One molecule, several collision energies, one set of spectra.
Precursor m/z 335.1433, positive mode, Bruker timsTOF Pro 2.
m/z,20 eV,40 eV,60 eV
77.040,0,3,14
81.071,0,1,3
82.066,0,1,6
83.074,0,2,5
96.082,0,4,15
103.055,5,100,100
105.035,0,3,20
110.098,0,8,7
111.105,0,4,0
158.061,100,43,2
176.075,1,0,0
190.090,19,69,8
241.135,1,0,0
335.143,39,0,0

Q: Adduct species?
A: [M+H]+
Q: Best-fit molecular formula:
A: C17H22N2O3S
Q: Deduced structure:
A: CS(=O)(=O)CC1CCCCN1Cc1ncc(-c2ccccc2)o1
